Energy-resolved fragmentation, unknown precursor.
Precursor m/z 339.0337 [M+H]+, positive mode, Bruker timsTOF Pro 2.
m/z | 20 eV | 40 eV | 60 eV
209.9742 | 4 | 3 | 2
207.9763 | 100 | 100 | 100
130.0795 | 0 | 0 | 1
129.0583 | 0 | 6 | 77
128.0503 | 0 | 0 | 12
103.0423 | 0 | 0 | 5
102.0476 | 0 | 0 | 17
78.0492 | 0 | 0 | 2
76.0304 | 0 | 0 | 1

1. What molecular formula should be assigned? C14H15BrN2O3
2. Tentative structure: CCC(C(=O)O)C(=O)NCc1cc2cc(Br)ccc2[nH]1
3. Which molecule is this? 2-{[(5-bromo-1H-indol-2-yl)methyl]carbamoyl}butanoic acid
